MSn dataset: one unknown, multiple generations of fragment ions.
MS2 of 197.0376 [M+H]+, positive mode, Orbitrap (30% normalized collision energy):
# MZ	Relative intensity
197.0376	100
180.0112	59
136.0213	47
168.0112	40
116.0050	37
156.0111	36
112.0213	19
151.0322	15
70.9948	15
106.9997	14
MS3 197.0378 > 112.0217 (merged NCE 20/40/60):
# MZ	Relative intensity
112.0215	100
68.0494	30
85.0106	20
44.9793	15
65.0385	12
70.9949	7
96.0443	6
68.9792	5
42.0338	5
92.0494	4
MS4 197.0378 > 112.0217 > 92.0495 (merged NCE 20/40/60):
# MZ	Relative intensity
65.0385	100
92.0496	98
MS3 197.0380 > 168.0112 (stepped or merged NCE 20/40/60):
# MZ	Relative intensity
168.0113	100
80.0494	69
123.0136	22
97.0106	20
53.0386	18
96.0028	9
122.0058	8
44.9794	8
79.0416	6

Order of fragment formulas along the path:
C8H9N2O2S+ -(CH3N)-> C7H6NO2S+
1. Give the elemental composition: C8H8N2O2S
2. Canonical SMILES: Cc1nn(C)c2sc(C(=O)O)cc12
3. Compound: 1,3-dimethyl-1H-thieno[2,3-c]pyrazole-5-carboxylic acid
